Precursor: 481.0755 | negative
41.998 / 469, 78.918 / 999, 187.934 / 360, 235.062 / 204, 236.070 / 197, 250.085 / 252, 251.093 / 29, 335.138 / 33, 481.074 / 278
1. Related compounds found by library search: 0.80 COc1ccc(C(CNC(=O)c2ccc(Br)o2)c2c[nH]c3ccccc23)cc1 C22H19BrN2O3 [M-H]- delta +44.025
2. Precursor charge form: [M-H]-
3. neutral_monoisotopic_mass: 482.0841
4. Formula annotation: C24H23BrN2O4
5. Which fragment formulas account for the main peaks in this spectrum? 187.934 C5H3BrNO2-; 78.918 Br-; 41.998 CNO-
6. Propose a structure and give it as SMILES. CCOc1ccc(C(CNC(=O)c2ccc(Br)o2)c2c[nH]c3ccccc23)cc1OC
7. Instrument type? Orbitrap ID-X
8. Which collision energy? NCE 20/30/60 merged
